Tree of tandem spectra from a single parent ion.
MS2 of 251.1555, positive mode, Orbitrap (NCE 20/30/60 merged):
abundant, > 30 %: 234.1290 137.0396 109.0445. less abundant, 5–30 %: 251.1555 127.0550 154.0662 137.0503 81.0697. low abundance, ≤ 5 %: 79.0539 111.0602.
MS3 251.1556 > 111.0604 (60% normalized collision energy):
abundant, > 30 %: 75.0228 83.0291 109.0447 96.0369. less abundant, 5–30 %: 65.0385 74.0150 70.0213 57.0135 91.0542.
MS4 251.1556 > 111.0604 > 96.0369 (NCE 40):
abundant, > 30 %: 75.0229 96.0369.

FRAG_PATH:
C14H20FN2O+ -(C7H12N2O)-> C7H8F+ -(CH3)-> C6H5F+
Adduct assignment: [M+H]+. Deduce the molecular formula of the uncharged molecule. C14H19FN2O. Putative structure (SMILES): Cc1cc(F)cc(C(=O)NC2CCCC2CN)c1.
